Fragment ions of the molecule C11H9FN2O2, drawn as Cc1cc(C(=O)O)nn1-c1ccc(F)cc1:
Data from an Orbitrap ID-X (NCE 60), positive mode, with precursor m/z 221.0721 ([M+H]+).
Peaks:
107.0291 19
113.0396 3
121.0448 6
123.0353 3
128.0495 6
129.0446 3
133.0322 7
134.0401 36
135.0479 2
136.0557 3
148.0557 16
160.0430 100 = C9H5FN2+
173.0511 5 = C10H6FN2+
174.0588 5 = C10H7FN2+
203.0615 3 = C11H8FN2O+
221.0721 10 = C11H10FN2O2+
